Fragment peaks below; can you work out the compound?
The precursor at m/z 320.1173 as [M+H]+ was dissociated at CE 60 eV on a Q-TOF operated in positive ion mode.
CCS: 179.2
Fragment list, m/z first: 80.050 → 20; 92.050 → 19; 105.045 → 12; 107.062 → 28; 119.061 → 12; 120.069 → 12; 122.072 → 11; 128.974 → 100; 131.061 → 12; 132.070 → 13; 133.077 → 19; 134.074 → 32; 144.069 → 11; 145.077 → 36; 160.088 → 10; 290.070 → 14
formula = C16H18ClN3O2
groups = amide; aniline nitrogen; pyridine; piperidine; furan; aryl chloride
smiles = O=C(NCc1ccnc(N2CCCCC2)c1)c1ccc(Cl)o1
